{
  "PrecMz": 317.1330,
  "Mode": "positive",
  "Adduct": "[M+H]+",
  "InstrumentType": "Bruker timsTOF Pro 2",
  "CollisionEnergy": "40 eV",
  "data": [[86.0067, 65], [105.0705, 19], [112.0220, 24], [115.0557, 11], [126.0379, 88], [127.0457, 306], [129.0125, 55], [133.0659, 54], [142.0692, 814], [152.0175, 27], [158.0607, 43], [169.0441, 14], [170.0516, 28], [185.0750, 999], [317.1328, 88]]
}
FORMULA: C17H20N2O2S
SMILES: CC(C)(C)c1ncsc1C(=O)NC1c2ccccc2CC1O
NAME: 4-tert-butyl-N-(2-hydroxy-2,3-dihydro-1H-inden-1-yl)-1,3-thiazole-5-carboxamide
